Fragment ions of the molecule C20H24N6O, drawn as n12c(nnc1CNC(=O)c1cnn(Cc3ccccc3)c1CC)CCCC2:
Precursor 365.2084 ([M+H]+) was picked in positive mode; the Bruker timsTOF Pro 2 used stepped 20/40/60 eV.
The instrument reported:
strong (>30%): 91.055 [C7H7+] 213.103 [C13H13N2O+] 365.210 [C20H25N6O+]
weak (<5%): 124.087 [C6H10N3+] 136.087 [C7H10N3+]
